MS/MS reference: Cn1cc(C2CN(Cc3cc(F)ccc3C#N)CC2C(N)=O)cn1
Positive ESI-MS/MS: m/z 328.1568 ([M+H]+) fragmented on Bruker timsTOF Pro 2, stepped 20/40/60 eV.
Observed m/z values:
95.0613 258
134.0412 608
135.0926 340
149.0783 132
163.0677 115
257.1201 167
311.1307 726
328.1568 999
CCS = 177.7
